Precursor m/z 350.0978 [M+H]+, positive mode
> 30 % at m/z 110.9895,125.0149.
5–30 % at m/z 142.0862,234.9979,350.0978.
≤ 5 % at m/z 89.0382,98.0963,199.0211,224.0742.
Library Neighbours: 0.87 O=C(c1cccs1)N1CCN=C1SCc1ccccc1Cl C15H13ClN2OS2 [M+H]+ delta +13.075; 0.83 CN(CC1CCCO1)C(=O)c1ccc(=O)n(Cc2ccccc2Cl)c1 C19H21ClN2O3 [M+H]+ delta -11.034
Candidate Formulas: C18H20ClNO2S (+0.6 ppm), C9H24N3O5PS2 (+2.9 ppm), C15H18ClF2NO4 (+3.7 ppm), C12H15N9S2 (+3.8 ppm), C12H16FN3O8 (-4.6 ppm); 47 CHNOPSFCl formulas within 5 ppm
Formula: C18H20ClNO2S
Precursor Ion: C18H21ClNO2S+
Fragments: 224.0742 C11H14NO2S+; 142.0862 C7H12NO2+; 125.0149 C7H6Cl+; 110.9895 C5H3OS+
Diagnostic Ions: 125.0149 = chlorobenzyl
Smiles: O=C(c1ccsc1)N1CCC(COCc2ccc(Cl)cc2)CC1
Instrument: Orbitrap ID-X
Collision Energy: stepped or merged NCE 20/30/60
